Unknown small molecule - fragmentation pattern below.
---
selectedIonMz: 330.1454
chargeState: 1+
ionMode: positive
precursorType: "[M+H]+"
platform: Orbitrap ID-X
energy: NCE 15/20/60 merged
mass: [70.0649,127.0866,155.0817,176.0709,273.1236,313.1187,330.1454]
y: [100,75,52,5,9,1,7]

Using [M+H]+, the arithmetic 330.1454 - 1.0073 gives 329.1381 Da for M.
5 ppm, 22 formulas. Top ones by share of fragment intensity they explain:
C17H19N3O4 +1.7 ppm, 100%
C12H20ClN7O2 +4.3 ppm, 100%
C11H20N7O3P +4.9 ppm, 100%
Tie-break: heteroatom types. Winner C17H19N3O4 (+1.7 ppm, RDBE 10); runner-up C12H20ClN7O2 needs more element kinds.
Fragment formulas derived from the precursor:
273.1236 C15H17N2O3+, loss of C2H3NO
176.0709 C10H10NO2+, loss of C7H10N2O2
155.0817 C7H11N2O2+, loss of C10H9NO2
127.0866 C6H11N2O+, loss of C11H9NO3
70.0649 C4H8N+, loss of C13H12N2O4; pyrrolinium (proline/pyrrolidine immonium)
Fragmentation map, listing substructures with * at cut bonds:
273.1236 *N1CCCC1C(=O)Nc1ccc2c(C)cc(=O)oc2c1
176.0709 *Nc1ccc2c(C)cc(=O)oc2c1
155.0817 *C(=O)C1CCCN1C(=O)CN
127.0866 *C1CCCN1C(=O)CN
Best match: Cc1cc(=O)oc2cc(NC(=O)C3CCCN3C(=O)CN)ccc12 [C17H19N3O4]
